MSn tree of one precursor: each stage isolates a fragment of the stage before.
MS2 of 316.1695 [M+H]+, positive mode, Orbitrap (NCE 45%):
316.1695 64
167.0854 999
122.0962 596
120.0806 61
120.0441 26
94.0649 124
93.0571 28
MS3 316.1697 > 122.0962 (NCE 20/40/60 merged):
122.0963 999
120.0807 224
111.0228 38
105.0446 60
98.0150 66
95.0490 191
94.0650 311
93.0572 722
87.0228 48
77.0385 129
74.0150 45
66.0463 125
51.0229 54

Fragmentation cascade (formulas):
C22H22NO+ -(C14H10O)-> C8H12N+
- Formula: C22H21NO
- What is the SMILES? CCN(C(=O)Cc1ccc(-c2ccccc2)cc1)c1ccccc1
